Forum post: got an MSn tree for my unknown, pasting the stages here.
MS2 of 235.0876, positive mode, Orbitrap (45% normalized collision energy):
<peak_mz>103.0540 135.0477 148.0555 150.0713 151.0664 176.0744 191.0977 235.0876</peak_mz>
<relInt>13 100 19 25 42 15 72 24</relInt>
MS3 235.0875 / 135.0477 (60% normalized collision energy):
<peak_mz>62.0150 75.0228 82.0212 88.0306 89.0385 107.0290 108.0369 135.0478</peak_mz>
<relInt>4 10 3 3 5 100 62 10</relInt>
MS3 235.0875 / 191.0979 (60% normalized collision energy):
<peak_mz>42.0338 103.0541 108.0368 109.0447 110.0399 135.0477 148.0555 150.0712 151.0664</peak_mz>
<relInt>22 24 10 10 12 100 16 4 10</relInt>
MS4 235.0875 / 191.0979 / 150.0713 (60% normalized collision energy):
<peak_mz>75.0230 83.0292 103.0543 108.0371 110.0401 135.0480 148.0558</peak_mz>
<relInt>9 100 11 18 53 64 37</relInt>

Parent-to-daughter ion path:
C12H12FN2O2+, minus CO2 gives C11H12FN2+, minus C2H3N gives C9H9FN+
ADDUCT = [M+H]+
FORMULA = C12H11FN2O2
NAME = 1-(4-fluorophenyl)-3,5-dimethyl-1H-pyrazole-4-carboxylic acid
SMILES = Cc1nn(-c2ccc(F)cc2)c(C)c1C(=O)O
